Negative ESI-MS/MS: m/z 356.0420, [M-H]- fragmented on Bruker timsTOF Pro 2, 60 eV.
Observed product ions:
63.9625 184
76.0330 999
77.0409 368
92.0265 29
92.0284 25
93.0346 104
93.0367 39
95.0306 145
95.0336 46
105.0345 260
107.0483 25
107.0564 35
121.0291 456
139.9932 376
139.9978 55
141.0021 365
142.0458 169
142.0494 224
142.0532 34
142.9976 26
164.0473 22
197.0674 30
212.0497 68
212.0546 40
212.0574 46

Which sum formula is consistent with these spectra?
C15H13F2NO5S
Compound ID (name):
5-[(2,6-difluorophenyl)(methyl)sulfamoyl]-2-methoxybenzoic acid
What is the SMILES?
COc1ccc(S(=O)(=O)N(C)c2c(F)cccc2F)cc1C(=O)O
